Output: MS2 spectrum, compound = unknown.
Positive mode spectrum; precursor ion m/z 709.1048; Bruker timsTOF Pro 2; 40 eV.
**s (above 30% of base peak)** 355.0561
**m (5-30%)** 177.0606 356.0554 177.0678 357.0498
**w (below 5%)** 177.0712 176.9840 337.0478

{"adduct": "[2M+H]+", "formula": "C15H12F2N2O4S", "name": "2,4-difluoro-N-(2-methyl-3-oxo-3,4-dihydro-2H-1,4-benzoxazin-6-yl)benzene-1-sulfonamide", "smiles": "CC1Oc2ccc(NS(=O)(=O)c3ccc(F)cc3F)cc2NC1=O"}
